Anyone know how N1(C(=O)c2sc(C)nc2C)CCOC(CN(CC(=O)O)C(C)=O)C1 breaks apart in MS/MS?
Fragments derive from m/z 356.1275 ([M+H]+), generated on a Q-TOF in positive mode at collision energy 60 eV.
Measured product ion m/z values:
70.996 31
112.022 100 C5H6NS+
140.017 60 C6H6NOS+
CCS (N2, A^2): 173.5
